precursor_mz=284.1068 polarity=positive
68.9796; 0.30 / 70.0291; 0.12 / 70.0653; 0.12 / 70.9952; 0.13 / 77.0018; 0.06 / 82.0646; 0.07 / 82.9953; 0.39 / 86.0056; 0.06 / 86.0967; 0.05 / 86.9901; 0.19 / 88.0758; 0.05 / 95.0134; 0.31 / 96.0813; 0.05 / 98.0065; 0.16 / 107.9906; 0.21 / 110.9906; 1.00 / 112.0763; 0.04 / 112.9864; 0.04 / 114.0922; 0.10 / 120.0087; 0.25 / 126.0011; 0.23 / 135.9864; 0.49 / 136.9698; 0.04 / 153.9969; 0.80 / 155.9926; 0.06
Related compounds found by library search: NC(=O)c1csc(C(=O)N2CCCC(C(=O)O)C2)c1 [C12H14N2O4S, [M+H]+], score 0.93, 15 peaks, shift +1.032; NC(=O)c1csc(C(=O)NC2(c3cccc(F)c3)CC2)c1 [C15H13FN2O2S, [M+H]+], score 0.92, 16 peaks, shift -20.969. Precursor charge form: [M+H]+. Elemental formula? C12H17N3O3S. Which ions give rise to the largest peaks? 153.9969 C6H4NO2S+; 135.9864 C6H2NOS+; 126.0011 C5H4NOS+; 110.9906 C5H3OS+; 107.9906 C5H2NS+; 98.0065 C4H4NS+; 95.0134 C5H3O2+; 82.9953 C4H3S+. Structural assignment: C(N)(=O)c1csc(C(=O)NCC2CN(C)CCO2)c1. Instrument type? Bruker timsTOF Pro 2. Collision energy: 60 eV. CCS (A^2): 166.4.
